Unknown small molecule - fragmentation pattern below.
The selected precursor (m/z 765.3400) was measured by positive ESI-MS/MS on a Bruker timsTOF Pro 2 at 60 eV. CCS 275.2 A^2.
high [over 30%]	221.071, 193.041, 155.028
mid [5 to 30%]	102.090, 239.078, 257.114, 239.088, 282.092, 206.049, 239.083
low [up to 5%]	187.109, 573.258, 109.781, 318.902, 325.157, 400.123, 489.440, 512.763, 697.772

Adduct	[2M+H]+
Neutral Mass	382.1659
Precursor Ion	C38H55Cl2N4O8+
Fragments	239.083 C13H16ClO2+; 193.041 C11H10ClO+; 102.090 C5H12NO+
Formula	C19H27ClN2O4
Rdbe	7
Groups	methoxy, urea, benzene ring, aryl chloride
Smiles	COc1ccc(Cl)cc1C1(CNC(=O)NC2CC(OC)C2)CCOCC1
